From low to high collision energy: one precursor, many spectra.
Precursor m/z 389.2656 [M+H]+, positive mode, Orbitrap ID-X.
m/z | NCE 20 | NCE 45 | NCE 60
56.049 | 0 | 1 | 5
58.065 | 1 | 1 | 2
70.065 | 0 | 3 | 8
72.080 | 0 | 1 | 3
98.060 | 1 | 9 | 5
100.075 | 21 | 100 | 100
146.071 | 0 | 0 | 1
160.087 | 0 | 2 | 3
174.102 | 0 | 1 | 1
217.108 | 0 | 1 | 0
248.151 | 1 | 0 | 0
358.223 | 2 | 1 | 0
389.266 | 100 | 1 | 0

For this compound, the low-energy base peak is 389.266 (C20H33N6O2+) and the high-energy base peak is 100.075 (C5H10NO+).
So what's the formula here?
C20H32N6O2
Structure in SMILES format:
CN1CC(c2ccnc(N)n2)C2(C1)CN(C(=O)C(C)(C)CN1CCOCC1)C2
